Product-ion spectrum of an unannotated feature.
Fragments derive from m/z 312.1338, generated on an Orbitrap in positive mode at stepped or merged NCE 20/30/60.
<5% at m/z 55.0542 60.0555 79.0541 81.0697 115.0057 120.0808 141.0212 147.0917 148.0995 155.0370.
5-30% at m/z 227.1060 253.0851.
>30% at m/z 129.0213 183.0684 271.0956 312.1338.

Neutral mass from [M+H]+: 312.1338 - 1.0073 = 311.1265 Da.
Elemental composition C12H18ClN7O (+1.2 ppm, RDBE 7), picked from 19 formulas within 5 ppm.
Major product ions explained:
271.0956 C9H14ClN7O+, loss of C3H5
253.0851 C11H14ClN4O+, loss of CH5N3
227.1060 C10H16ClN4+, loss of C2H3N3O
55.0542 C4H7+, loss of C8H12ClN7O
Name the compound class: Organoheterocyclic compounds > Diazines > Pyrazines
Everything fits n,n-hexamethyleneamiloride, C12H18ClN7O, SMILES NC(N)=NC(=O)c1nc(Cl)c(N2CCCCCC2)nc1N.
